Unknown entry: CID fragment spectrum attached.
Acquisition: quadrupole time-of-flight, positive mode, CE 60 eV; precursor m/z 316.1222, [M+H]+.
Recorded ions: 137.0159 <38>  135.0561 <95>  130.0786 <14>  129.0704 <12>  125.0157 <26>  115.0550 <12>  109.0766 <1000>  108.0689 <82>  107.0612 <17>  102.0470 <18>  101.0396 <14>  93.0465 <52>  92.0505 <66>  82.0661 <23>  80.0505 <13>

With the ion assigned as [M+H]+, the free molecule has mass 316.1222 - 1.0073 = 315.1149.
Accurate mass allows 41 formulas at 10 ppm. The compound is C17H18ClN3O (+3.4 ppm, 10 rings plus double bonds).
Subformula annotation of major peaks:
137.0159 C8H6Cl+, loss of C9H13N3O
135.0561 C7H7N2O+, loss of C10H12ClN
109.0766 C6H9N2+, loss of C11H10ClNO
108.0689 C6H8N2+, loss of C11H11ClNO
92.0505 C6H6N+, loss of C11H13ClN2O
All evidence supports C17H18ClN3O with the connectivity Cc1cnccc1NC(=O)NC1(c2ccc(Cl)cc2)CCC1.
